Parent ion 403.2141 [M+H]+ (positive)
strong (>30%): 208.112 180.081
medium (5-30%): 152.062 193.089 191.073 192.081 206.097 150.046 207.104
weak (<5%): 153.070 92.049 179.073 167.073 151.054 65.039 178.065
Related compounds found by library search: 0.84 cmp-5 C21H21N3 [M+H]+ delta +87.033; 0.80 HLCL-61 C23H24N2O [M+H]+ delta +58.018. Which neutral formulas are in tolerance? C13H29ClF2N8O2 (-0.5 ppm), C17H26N10S (+1.4 ppm), C18H31ClF4N2O (+1.8 ppm), C24H26N4O2 (+3.1 ppm); 46 CHNOPSFCl formulas within 5 ppm. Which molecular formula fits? C24H26N4O2. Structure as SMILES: CCN(C(=O)c1cc2n(n1)CCCO2)C(c1cccnc1)c1ccc2c(c1)CCC2. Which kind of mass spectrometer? Orbitrap ID-X, MSn scans merged into one pseudo-MS2. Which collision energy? merged NCE 15/20/40/60.
